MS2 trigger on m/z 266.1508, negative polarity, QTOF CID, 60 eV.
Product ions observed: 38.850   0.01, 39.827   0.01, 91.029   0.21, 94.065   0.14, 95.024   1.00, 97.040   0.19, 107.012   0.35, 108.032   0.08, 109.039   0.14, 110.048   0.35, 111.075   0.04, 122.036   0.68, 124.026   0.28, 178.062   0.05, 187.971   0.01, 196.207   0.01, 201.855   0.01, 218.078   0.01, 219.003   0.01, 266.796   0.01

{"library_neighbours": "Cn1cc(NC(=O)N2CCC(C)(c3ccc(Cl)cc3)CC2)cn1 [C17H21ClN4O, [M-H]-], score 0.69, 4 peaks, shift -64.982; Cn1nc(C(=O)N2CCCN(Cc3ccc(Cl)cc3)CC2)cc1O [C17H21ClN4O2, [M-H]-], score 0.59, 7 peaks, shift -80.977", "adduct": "[M-H]-", "neutral_mass": "267.1583", "candidate_formulas": "C13H21N3O3 (-0.8 ppm), C7H22N7O2P (+3.1 ppm), C13H24ClF2N (+5.8 ppm), C9H17N9O (+9.2 ppm); 10 CHNOPSFCl formulas within 10 ppm", "formula": "C13H21N3O3", "rdbe": "5", "name": "3-(2-tert-butylmorpholine-4-carbonyl)-1-methyl-1H-pyrazol-5-ol", "smiles": "Cn1nc(C(=O)N2CCOC(C(C)(C)C)C2)cc1O"}
